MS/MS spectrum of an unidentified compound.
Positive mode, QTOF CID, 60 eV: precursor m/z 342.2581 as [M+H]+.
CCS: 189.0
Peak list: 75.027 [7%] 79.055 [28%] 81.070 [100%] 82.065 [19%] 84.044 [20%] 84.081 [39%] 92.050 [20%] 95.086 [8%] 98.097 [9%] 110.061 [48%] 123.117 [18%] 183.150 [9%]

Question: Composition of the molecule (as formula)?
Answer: C18H35N3OS
Question: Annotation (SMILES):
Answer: CCSC1CCCCC1NC(=O)NC1CC(C)(C)NC(C)(C)C1
Question: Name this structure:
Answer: 3-[2-(ethylsulfanyl)cyclohexyl]-1-(2,2,6,6-tetramethylpiperidin-4-yl)urea
